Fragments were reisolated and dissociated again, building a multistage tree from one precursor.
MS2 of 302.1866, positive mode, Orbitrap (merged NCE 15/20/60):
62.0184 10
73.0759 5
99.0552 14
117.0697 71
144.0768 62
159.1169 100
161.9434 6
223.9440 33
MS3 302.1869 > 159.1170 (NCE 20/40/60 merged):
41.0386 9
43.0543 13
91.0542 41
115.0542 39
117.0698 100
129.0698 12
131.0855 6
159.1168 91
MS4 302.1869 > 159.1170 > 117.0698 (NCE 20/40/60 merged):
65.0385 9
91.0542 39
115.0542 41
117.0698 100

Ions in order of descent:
C17H24N3O2+ -(C5H9N3O2)-> C12H15+ -(C3H6)-> C9H9+
Q: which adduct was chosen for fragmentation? [M+H]+
Composition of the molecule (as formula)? C17H23N3O2
Please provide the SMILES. CC1(C)CCC(NC(=O)N2CCNC(=O)C2)c2ccccc21
